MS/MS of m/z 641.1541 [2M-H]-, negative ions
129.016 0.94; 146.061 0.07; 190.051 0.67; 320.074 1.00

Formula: C16H13F2NO4
Precursor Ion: C32H25F4N2O8-
Fragments: 320.074 C16H12F2NO4-; 190.051 C10H8NO3-; 129.016 C6H3F2O-
Smiles: O=C(O)c1cccc(C(=O)NCCOc2ccc(F)cc2F)c1
Instrument: Bruker timsTOF Pro 2
Collision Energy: 40 eV
Ccs: 246.8
